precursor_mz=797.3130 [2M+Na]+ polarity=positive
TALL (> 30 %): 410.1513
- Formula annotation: C20H25N3O3S
- Instrument: Bruker timsTOF Pro 2
- CE: 20 eV
- Collision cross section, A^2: 267.5
